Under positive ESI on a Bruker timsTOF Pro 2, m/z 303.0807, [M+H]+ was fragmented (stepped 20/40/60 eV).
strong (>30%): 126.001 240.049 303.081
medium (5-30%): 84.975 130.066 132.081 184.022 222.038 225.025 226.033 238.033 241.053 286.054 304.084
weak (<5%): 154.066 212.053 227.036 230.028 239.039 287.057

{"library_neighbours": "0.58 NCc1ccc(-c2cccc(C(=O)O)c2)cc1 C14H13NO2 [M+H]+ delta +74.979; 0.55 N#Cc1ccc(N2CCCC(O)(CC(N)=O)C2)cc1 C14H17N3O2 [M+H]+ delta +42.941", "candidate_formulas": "C15H14N2O3S (+3.0 ppm), C11H14N2O8 (-5.3 ppm), C10H20FO5PS (-6.2 ppm); 60 CHNOPSFCl formulas within 10 ppm", "formula": "C15H14N2O3S", "groups": "carboxylic acid, amide, benzene ring", "smiles": "Cc1nscc1C(=O)N1CCC(C(=O)O)c2ccccc21", "name": "1-(3-methyl-1,2-thiazole-4-carbonyl)-1,2,3,4-tetrahydroquinoline-4-carboxylic acid"}
